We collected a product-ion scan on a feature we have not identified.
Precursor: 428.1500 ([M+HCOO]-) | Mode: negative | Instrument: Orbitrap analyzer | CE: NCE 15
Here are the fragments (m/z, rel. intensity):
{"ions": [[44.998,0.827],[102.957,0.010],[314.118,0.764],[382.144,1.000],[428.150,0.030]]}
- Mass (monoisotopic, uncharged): 383.1515
- Formula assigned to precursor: C18H26N3O7S-
- Predicted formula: C17H25N3O5S
- Rings/DBs: 7
- Proposed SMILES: O=C(NCCN1CCS(=O)(=O)CC1)C1CCCCN1C(=O)c1ccco1
